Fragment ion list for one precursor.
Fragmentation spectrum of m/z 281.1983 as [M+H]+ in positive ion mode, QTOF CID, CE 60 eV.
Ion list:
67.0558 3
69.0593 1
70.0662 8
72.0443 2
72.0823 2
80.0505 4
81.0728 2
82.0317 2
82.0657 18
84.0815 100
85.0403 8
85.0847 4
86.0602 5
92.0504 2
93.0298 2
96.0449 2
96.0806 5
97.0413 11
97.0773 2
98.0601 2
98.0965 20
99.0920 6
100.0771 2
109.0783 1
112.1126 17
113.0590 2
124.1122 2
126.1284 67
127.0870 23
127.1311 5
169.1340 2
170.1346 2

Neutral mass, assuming [M+H]+: 281.1983 - 1.0073 = 280.1910 Da.
Note: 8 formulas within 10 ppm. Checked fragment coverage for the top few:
C11H25FN4O3 -0.2 ppm, 73%
C12H29N2O3P -2.0 ppm, 72%
C14H24N4O2 +3.9 ppm, 89%
C11H28N4O2S -8.1 ppm, 68%
C9H22F2N8 -9.0 ppm, 76%
Going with C14H24N4O2 here - most fragments fit it, +3.9 ppm off, RDBE 5.
Sub-formulas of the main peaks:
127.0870 C6H11N2O+, loss of C8H14N2O
126.1284 C8H16N+, loss of C6H9N3O2
98.0965 C6H12N+, loss of C8H13N3O2
84.0815 C5H10N+, loss of C9H15N3O2
82.0657 C5H8N+, loss of C9H17N3O2
The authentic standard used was 1-(3,5-dimethyl-1,2-oxazol-4-yl)-3-{[(2S)-1-propylpyrrolidin-2-yl]methyl}urea, C14H24N4O2, SMILES CCCN1CCCC1CNC(=O)Nc1c(C)noc1C.
Caveat: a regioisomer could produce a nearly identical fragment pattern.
